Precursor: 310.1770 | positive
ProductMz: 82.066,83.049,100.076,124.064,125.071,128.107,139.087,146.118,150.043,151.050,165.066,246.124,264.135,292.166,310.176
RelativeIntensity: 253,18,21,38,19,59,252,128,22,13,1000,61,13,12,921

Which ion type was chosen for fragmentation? [M+H]+
Monoisotopic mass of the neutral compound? 309.1689
Formula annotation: C15H23N3O4
Peak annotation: 246.124 C13H16N3O2+, 165.066 C8H9N2O2+, 146.118 C7H16NO2+, 139.087 C7H11N2O+, 128.107 C7H14NO+, 124.064 C6H8N2O+, 82.066 C5H8N+
What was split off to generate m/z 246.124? C2H8O2
Suggested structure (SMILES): Cc1cnc(OC)c(NC(=O)NCC2(O)CC(OCC)C2)c1
MS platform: Bruker timsTOF Pro 2
Collision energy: 20 eV
CCS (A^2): 179.8
